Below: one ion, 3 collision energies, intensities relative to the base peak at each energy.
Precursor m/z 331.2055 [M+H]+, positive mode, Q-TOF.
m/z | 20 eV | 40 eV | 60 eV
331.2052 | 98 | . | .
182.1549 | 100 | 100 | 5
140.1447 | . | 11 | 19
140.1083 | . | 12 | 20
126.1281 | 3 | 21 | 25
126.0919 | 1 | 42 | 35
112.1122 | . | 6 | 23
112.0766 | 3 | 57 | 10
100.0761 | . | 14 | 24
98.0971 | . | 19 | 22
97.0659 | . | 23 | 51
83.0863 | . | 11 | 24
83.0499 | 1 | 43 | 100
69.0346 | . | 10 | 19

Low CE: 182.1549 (C11H20NO+) most intense. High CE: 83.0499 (C5H7O+) most intense.
Fragments	182.1549 C11H20NO+; 140.1447 C9H18N+; 140.1083 C8H14NO+; 126.1281 C8H16N+; 126.0919 C7H12NO+; 112.1122 C7H14N+; 112.0766 C6H10NO+; 100.0761 C5H10NO+
Formula	C16H30N2O3S
Smiles	CC1(C)CCN(C(=O)NCCS(=O)(=O)C2CC2)CC(C)(C)C1
